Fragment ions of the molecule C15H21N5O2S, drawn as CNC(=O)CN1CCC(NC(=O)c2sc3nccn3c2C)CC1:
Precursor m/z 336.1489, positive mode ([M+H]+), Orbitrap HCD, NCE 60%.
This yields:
234.0701   10 = C11H12N3OS+, 165.0119   100 = C7H5N2OS+, 139.0868   15 = C7H11N2O+, 139.0326   17 = C6H7N2S+, 137.0170   14 = C6H5N2S+, 101.0169   2, 96.0809   19 = C6H10N+, 93.0448   5 = C5H5N2+, 84.0809   4 = C5H10N+, 70.0651   5 = C4H8N+, 55.0543   3 = C4H7+, 44.0496   10 = C2H6N+
